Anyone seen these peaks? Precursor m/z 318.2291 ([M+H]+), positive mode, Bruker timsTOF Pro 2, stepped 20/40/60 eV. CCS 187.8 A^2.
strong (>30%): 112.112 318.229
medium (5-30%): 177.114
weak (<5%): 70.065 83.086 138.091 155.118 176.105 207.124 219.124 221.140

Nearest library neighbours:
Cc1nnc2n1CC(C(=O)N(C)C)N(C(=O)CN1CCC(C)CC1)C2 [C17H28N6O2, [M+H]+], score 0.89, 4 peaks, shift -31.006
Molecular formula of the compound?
C17H27N5O
What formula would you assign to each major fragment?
177.114 C9H13N4+, 112.112 C7H14N+, 70.065 C4H8N+
What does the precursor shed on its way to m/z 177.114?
C8H15NO
Motif-indicating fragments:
70.065 = pyrrolinium (proline/pyrrolidine immonium)
Detected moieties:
amide, tertiary amine, pyrrolidine
Structure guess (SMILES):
CN(C)c1cc2c(nn1)CCN(C(=O)CN1CCC(C)(C)C1)C2
